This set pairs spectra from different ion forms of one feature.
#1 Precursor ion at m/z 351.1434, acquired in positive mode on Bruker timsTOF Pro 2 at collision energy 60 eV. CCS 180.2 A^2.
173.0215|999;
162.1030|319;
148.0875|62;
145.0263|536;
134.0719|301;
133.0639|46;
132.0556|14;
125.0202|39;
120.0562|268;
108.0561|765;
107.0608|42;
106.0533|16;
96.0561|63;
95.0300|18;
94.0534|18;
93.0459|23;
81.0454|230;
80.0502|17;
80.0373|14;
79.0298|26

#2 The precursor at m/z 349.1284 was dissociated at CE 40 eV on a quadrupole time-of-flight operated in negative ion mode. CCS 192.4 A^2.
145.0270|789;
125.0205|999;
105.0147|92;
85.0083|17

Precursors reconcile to 350.1361 from 351.1434 as [M+H]+, 350.1357 from 349.1284 as [M-H]-.
Formula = C17H17F3N4O
Fragments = from the [M-H]- precursor, 145.0270 C7H4F3-; 125.0205 C7H3F2-; 105.0147 C7H2F-
Name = 3-(difluoromethyl)-2-fluoro-N-{[1-(pyridazin-3-yl)pyrrolidin-2-yl]methyl}benzamide
Smiles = c1(C(F)F)cccc(C(=O)NCC2CCCN2c2cccnn2)c1F
